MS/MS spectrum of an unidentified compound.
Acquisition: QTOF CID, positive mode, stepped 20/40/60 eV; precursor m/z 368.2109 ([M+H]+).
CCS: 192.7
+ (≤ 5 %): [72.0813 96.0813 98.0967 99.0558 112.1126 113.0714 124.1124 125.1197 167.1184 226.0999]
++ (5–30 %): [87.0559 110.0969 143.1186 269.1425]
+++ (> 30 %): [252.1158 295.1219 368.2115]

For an [M+H]+ ion, the uncharged species has mass 368.2109 - 1.0073 = 367.2036 Da.
Accurate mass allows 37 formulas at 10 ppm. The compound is C19H30ClN3O2 (+2.6 ppm, 6 rings plus double bonds).
Top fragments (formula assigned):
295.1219 C15H20ClN2O2+, loss of C4H11N
269.1425 C14H22ClN2O+, loss of C5H9NO
252.1158 C14H19ClNO+, loss of C5H12N2O
143.1186 C7H15N2O+, loss of C12H16ClNO
87.0559 C3H7N2O+, loss of C16H24ClNO
With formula C19H30ClN3O2, the structure that explains the spectrum is CC(C)(C)NC(=O)NCCN1CCCC(COc2ccccc2Cl)C1.
